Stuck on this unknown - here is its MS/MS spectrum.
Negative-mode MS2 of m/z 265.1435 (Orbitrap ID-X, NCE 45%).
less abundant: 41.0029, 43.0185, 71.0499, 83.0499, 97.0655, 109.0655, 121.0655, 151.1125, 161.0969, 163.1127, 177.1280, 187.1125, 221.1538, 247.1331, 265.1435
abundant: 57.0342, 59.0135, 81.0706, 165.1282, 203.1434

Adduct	[M-H]-
Formula	C15H22O4
Name	Cyperanic acid
Smiles	C=C(C(=O)O)C1CCC2(C)CCC(O)C2(C(C)=O)C1
Main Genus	Dittrichia
